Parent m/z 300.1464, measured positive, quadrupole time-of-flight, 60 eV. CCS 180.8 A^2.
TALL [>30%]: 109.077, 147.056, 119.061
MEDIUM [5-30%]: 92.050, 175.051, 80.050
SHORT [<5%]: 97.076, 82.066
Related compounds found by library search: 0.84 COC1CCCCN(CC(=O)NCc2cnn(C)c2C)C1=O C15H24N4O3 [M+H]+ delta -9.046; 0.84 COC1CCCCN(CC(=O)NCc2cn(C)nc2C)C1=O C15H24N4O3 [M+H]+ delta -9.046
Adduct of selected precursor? [M+H]+
Based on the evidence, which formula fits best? C15H17N5O2
Total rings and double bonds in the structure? 10
Best-matching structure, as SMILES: Cc1c(CNC(=O)c2ccc3c(c2)[nH]c(=O)n3C)cnn1C
